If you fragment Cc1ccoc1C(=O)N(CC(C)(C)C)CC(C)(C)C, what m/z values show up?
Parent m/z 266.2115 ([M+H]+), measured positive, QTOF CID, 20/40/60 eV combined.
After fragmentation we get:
BIG PEAKS, above 30% of base peak at m/z 266.2122 [C16H28NO2+]; 196.1338 [C11H18NO2+]; 109.0286 [C6H5O2+]; 126.0552 [C6H8NO2+].
SMALL PEAKS, below 5% at m/z 71.0850 [C5H11+]; 81.0330 [C5H5O+].
Collision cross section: 163.0
